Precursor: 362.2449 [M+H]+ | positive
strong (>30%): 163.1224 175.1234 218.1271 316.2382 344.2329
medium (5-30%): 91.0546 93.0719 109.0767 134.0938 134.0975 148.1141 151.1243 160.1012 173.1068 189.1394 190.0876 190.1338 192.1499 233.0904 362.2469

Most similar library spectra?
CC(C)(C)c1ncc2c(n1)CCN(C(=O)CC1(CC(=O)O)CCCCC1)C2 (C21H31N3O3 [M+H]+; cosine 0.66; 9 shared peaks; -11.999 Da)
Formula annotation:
C20H31N3O3
MS2 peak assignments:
344.2329 C20H30N3O2+; 316.2382 C19H30N3O+; 175.1234 C11H15N2+
Q: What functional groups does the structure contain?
carboxylic acid; amide; pyrimidine
Please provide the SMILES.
c12cnc(C(C)(C)C)nc1CCN(C(=O)C(C)(CC(=O)O)CC(C)C)C2
MS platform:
Bruker timsTOF Pro 2
Energy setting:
40 eV
Collision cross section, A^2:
192.0
